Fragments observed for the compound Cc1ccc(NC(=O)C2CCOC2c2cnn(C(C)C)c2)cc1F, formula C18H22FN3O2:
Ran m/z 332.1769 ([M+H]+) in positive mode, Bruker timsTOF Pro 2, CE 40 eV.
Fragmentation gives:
77.0391, 4
80.0495, 4
81.0476, 19
94.0655, 29
95.0605, 4
97.0448, 3
104.0497, 3
109.0761, 6
119.0608, 9
121.0766, 100
124.0560, 42
126.0718, 14
139.0871, 66
152.0511, 32
165.0659, 3
186.0713, 4
194.0979, 6
204.0912, 44
272.1206, 5
290.1312, 21
